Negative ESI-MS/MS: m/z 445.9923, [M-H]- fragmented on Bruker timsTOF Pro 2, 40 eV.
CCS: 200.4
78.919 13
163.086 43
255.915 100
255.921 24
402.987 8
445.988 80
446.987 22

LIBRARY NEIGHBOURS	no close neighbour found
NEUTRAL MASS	446.9985
FORMULA	C19H15BrClN3O3
DIAGNOSTIC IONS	78.919 = bromide
SMILES	CCNC(=O)c1ccc(NC(=O)c2c[nH]c3c(Cl)cc(Br)cc3c2=O)cc1
